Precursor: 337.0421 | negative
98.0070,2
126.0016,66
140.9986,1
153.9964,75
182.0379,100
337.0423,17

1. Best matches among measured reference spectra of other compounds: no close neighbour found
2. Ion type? [M-H]-
3. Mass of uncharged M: 338.0492
4. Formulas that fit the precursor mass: C15H15ClN2O3S (+0.5 ppm), C8H14F3N2O7P (+0.9 ppm), C14H17Cl2FO4 (+1.7 ppm), C12H14Cl2F2N4O (-5.6 ppm); 121 CHNOPSFCl formulas within 10 ppm
5. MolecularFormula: C15H15ClN2O3S
6. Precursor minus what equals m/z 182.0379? C6H5NO2S
7. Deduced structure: Cc1csc(=O)n1CC(=O)N1CC(C)Oc2c(Cl)cccc21
8. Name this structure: 3-[2-(8-chloro-2-methyl-3,4-dihydro-2H-1,4-benzoxazin-4-yl)-2-oxoethyl]-4-methyl-2,3-dihydro-1,3-thiazol-2-one
9. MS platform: Bruker timsTOF Pro 2
10. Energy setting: 20 eV
11. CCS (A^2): 177.0
